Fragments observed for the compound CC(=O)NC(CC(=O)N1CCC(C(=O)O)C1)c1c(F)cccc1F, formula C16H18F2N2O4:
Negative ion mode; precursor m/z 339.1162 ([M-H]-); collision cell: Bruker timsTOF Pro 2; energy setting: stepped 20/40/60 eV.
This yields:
MID-SIZE PEAKS:
160.040; 162.036 [C9H5FNO-]; 213.103; 214.087; 236.089 [C13H12F2NO-]
BIG PEAKS:
114.056 [C5H8NO2-]; 280.079 [C14H12F2NO3-]; 339.116 [C16H17F2N2O4-]
CCS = 175.8
